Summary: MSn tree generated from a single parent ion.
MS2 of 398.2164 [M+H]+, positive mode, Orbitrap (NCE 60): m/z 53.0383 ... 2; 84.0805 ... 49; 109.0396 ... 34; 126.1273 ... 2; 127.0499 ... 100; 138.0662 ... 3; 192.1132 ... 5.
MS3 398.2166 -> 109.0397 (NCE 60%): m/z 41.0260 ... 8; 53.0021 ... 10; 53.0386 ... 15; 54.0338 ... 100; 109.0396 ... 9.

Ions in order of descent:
C19H27F3N5O+ -(C14H22F3N3)-> C5H5N2O+
1. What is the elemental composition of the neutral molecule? C19H26F3N5O
2. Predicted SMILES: CCC(CC)n1nc(C)cc1C(=O)N1CCCC(n2ccc(C(F)(F)F)n2)C1
3. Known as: 1-[3-methyl-1-(pentan-3-yl)-1H-pyrazole-5-carbonyl]-3-[3-(trifluoromethyl)-1H-pyrazol-1-yl]piperidine
